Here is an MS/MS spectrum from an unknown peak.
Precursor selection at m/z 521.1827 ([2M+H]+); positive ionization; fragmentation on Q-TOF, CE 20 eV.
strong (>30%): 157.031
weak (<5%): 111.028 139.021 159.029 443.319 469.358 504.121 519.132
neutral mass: 260.0871
formula: C15H16O2S
smiles: Cc1ccccc1S(=O)(=O)C(C)c1ccccc1
